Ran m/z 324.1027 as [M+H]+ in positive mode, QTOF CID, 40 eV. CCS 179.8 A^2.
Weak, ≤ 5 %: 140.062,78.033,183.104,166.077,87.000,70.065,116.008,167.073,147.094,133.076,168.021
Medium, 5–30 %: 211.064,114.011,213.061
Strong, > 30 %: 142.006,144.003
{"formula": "C14H15ClFN5O", "smiles": "Cn1cc(Cl)cc1C(=O)N1CCN(c2cc(F)ncn2)CC1"}
